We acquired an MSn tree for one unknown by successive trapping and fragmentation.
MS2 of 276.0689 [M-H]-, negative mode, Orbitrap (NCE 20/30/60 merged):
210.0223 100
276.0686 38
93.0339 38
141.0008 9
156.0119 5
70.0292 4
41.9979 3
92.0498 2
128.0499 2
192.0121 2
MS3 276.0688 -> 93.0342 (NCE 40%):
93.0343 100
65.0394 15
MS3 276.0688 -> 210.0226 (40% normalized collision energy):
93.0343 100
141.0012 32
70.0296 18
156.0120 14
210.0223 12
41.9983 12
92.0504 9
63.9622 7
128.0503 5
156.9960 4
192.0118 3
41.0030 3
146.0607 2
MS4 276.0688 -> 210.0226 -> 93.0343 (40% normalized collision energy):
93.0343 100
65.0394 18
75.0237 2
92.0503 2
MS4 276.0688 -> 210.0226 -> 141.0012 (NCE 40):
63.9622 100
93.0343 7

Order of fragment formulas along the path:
C14H14NO3S- -(C8H9NO2S)-> C6H5O-
C14H14NO3S- -(C5H6)-> C9H8NO3S- -(C3H3NO2S)-> C6H5O-
C14H14NO3S- -(C5H6)-> C9H8NO3S- -(C3H3NO)-> C6H5O2S-
What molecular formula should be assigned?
C14H15NO3S
Assigned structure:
O=C(NS(=O)(=O)c1ccccc1)C1CC2C=CC1C2
